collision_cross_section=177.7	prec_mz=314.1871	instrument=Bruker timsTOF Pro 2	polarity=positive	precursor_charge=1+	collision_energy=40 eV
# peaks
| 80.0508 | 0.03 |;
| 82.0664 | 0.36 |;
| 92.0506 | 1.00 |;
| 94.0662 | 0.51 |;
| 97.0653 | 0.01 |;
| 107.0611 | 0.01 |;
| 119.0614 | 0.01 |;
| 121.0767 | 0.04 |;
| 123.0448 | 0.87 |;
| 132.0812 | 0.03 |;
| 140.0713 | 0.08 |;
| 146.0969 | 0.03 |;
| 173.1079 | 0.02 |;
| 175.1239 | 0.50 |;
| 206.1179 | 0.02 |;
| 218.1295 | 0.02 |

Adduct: [M+H]+
Formula: C18H23N3O2
Smiles: Cc1cc(C)c(C(=O)NC2CCN(Cc3cccnc3)CC2)o1
